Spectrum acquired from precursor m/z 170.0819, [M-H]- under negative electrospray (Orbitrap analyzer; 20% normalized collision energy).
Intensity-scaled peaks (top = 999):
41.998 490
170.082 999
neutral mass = 171.0895
formula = C8H13NO3
precursor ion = C8H12NO3-
fragments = 41.998 CNO-
groups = carboxylic acid, lactam
smiles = CC(C)C1(C(=O)O)CNC(=O)C1
name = 5-oxo-3-(propan-2-yl)pyrrolidine-3-carboxylic acid
